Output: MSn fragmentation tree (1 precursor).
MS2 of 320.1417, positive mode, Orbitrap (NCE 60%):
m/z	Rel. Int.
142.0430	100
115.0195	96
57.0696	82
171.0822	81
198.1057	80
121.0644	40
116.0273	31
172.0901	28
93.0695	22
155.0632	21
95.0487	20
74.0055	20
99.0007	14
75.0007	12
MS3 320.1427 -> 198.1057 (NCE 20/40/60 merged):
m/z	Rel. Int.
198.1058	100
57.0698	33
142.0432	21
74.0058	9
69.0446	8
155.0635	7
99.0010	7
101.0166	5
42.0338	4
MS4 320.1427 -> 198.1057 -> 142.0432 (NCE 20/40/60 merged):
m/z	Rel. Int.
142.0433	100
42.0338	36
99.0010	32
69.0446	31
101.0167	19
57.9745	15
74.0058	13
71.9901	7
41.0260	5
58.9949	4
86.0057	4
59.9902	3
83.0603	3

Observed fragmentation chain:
C16H22N3O2S+ -(C7H6O2)-> C9H16N3S+ -(C4H8)-> C5H8N3S+
{"adduct": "[M+H]+", "formula": "C16H21N3O2S", "smiles": "s1c(CC(C)(C)C)nnc1NC(=O)C(C)Oc1ccccc1", "name": "N-[5-(2,2-dimethylpropyl)-1,3,4-thiadiazol-2-yl]-2-phenoxypropanamide"}
